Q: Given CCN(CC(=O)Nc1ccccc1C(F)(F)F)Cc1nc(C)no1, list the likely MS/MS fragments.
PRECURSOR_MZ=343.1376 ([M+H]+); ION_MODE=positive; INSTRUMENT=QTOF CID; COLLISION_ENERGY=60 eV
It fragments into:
69.0453 4
90.0717 7
107.0299 2
127.0359 90
134.0406 16
154.0470 100
174.0530 8
CCS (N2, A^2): 176.4
